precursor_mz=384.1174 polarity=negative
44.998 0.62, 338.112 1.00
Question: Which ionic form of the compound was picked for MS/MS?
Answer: [M+HCOO]-
Question: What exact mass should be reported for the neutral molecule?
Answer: 339.1195
Question: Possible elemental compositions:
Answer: C16H16F3N3O2 (-0.8 ppm), C8H18ClF4N7O (-1.6 ppm), C11H17ClF3N7 (+1.7 ppm), C12H23FN3O3PS (+3.0 ppm), C13H26ClN3OS2 (-4.1 ppm); 32 CHNOPSFCl formulas within 5 ppm
Question: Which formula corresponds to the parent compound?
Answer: C16H16F3N3O2
Question: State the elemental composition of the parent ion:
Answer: C17H17F3N3O4-
Question: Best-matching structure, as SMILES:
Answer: c1cnc(N2CC(NC(=O)c3cc(C)oc3C)C2)cc1C(F)(F)F
Question: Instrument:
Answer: Orbitrap ID-X
Question: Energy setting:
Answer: NCE 15%
